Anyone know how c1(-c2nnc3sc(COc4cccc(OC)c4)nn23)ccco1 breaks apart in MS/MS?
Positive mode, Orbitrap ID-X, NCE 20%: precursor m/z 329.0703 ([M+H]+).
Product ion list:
Large: [206.0258 329.0705]
Medium: [137.0597 162.0549 163.0628 168.0227 179.0149]
Small: [180.0227]
